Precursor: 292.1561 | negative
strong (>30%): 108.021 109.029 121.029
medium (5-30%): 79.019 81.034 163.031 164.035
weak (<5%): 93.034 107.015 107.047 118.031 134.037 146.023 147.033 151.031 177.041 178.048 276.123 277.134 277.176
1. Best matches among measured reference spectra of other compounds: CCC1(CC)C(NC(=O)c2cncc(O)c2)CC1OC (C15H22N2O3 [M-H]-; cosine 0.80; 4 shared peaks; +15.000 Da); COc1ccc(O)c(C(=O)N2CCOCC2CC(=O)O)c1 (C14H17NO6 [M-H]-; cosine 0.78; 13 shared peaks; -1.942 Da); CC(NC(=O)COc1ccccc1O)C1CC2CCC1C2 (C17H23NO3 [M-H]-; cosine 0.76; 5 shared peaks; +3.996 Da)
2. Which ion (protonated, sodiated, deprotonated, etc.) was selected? [M-H]-
3. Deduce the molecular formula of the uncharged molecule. C16H23NO4
4. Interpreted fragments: 121.029 C7H5O2-, 109.029 C6H5O2-, 108.021 C6H4O2-
5. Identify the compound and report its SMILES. COc1ccc(O)c(C(=O)NCCC2CCOC(C)C2)c1
6. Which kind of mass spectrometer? Bruker timsTOF Pro 2
7. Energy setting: 60 eV
8. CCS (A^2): 176.9
